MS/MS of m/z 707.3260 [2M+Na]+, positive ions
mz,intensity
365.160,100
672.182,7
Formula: C18H22N4O3
Instrument: Bruker timsTOF Pro 2
Collision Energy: 60 eV
Ccs: 287.2
